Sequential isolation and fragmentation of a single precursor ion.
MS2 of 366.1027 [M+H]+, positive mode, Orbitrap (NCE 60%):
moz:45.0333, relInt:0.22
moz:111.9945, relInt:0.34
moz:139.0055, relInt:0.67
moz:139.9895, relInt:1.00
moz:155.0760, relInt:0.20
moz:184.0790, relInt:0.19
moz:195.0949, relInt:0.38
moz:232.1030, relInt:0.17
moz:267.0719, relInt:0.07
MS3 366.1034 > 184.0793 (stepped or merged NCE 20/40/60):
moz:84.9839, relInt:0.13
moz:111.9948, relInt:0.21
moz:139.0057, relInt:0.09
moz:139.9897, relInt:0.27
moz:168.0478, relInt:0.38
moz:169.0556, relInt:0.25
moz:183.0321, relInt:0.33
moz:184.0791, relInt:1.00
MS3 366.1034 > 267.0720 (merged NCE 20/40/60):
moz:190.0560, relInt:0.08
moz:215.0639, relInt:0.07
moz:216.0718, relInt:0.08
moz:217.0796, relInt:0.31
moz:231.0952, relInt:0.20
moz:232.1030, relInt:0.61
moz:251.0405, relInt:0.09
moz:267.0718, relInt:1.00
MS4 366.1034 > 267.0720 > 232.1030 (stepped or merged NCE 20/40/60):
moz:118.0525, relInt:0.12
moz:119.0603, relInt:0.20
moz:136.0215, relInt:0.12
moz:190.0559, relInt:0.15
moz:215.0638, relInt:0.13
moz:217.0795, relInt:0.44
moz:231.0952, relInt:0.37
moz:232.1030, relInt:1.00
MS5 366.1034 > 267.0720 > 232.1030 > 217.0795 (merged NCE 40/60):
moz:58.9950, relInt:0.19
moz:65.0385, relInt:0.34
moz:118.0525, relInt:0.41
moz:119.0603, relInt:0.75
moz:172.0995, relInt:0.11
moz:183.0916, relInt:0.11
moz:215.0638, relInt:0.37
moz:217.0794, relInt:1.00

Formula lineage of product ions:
C17H21ClN3O2S+ -(C8H7ClN2O)-> C9H14NOS+
Question: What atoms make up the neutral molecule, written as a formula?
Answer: C17H20ClN3O2S
Question: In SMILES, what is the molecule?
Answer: CC(C)(C)c1csc(C2CN(C(=O)c3ccncc3Cl)CCO2)n1
